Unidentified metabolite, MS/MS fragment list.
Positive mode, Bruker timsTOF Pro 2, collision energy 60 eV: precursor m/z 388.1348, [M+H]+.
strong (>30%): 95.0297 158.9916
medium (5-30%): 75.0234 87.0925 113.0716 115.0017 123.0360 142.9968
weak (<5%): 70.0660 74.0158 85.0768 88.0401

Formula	C16H22FN3O5S
Smiles	CCOC(=O)N1CCN(C(=O)CCNS(=O)(=O)c2ccc(F)cc2)CC1
